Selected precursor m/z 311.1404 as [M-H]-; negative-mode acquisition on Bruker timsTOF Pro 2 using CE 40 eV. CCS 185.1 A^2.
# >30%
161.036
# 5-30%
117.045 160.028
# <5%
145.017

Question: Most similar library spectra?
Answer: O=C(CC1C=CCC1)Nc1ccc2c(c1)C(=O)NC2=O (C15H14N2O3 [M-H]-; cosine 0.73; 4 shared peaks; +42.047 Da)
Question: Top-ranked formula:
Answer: C18H20N2O3
Question: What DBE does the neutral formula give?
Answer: 10
Question: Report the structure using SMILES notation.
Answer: CC(C)=CC1C(C(=O)Nc2ccc3c(c2)C(=O)NC3=O)C1(C)C
Question: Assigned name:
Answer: N-(1,3-dioxo-2,3-dihydro-1H-isoindol-5-yl)-2,2-dimethyl-3-(2-methylprop-1-en-1-yl)cyclopropane-1-carboxamide
